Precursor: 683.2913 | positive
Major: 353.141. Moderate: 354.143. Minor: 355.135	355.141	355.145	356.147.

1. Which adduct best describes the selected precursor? [2M+Na]+
2. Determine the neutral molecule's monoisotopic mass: 330.1514
3. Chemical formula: C17H22N4OS
4. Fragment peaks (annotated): 353.141 C17H22N4NaOS+
5. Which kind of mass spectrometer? Bruker timsTOF Pro 2
6. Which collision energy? 60 eV
7. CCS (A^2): 277.1
